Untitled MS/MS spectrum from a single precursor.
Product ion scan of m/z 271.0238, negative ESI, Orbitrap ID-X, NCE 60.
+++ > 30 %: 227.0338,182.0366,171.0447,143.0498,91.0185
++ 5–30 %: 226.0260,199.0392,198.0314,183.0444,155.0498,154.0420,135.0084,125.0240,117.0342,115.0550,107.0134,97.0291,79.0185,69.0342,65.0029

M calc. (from [M-H]-): 271.0238 + 1.0073 = 272.0311 Da
5 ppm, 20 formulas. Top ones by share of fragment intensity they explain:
C7H11ClF2N4OS +0.2 ppm, 73%
C6H11F2N4O2PS +0.9 ppm, 84%
C15H9FO2S +1.3 ppm, 74%
C12H10F2O3S -2.9 ppm, 100%
C14H8O6 -3.7 ppm, 100%
Result: C14H8O6 (-3.7 ppm, RDBE 11). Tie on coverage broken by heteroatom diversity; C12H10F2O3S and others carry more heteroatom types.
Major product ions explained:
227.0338 C13H7O4-, loss of carbon dioxide (CO2)
226.0260 C13H6O4-, loss of CHO2
199.0392 C12H7O3-, loss of C2O3
198.0314 C12H6O3-, loss of C2HO3
183.0444 C12H7O2-, loss of C2O4
182.0366 C12H6O2-, loss of C2HO4
Annotation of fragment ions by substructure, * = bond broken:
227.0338 *c1cc(O)c2c(=O)c3cc(O)ccc3oc2c1
226.0260 *c1cc(O)c2c(=O)c3cc(O)ccc3oc2c1
Taken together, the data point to O=C(O)c1cc(O)c2c(=O)c3cc(O)ccc3oc2c1 (C14H8O6).
